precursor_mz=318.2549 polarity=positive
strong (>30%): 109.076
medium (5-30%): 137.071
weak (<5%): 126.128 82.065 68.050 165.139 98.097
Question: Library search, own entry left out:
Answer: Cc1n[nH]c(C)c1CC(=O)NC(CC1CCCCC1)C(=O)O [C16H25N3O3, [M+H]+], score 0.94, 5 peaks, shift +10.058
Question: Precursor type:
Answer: [M+H]+
Question: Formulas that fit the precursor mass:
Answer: C17H36NO2P (-2.3 ppm), C19H31N3O (+2.9 ppm), C12H28FN9 (+7.7 ppm), C16H35N3OS (-7.8 ppm); 6 CHNOPSFCl formulas within 10 ppm
Question: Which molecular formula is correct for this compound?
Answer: C19H31N3O
Question: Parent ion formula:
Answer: C19H32N3O+
Question: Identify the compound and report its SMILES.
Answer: Cc1nn(CC(C)C)c(C)c1CC(=O)N1CCCC(C2CC2)C1
Question: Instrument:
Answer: Bruker timsTOF Pro 2
Question: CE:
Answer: 60 eV
Question: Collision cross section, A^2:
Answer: 187.3
